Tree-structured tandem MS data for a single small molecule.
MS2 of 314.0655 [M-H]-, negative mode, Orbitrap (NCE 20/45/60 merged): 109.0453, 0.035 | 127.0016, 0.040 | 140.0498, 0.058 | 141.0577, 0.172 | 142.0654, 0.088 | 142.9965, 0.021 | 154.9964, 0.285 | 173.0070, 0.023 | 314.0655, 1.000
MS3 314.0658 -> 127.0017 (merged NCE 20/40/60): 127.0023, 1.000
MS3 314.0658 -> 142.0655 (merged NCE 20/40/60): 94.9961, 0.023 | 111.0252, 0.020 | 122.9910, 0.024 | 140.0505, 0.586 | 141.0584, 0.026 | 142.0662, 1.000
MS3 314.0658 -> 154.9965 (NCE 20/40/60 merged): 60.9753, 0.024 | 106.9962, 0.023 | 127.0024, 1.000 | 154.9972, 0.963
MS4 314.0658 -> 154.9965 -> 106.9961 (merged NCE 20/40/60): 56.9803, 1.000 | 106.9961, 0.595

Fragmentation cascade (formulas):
C17H13FNO2S- -(C11H9NO2)-> C6H4FS-
C17H13FNO2S- -(C7H5FO2S)-> C10H8N-
- What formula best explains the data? C17H14FNO2S
- Structural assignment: Cc1cc(F)ccc1S(=O)(=O)Nc1cccc2ccccc12
